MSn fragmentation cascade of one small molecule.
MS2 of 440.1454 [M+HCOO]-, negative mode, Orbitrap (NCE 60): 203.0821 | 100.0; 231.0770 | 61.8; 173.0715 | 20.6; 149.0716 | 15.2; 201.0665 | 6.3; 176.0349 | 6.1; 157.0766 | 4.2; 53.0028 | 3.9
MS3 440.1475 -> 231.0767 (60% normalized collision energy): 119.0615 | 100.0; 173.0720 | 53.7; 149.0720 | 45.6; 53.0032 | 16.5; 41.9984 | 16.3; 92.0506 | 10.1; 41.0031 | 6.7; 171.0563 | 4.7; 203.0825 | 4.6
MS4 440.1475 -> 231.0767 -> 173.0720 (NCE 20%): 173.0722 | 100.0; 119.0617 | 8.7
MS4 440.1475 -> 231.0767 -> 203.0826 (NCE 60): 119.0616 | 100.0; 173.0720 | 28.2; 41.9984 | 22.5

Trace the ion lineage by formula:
C22H22N3O7- -(C10H11NO4)-> C12H11N2O3- -(C2H2O2)-> C10H9N2O-
C22H22N3O7- -(C10H11NO4)-> C12H11N2O3- -(CO)-> C11H11N2O2-
Determine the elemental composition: C21H21N3O5
SMILES: O=C(Nc1cnc2c(c1)COCC2)C1CC(=O)N(c2ccc3c(c2)OCCO3)C1
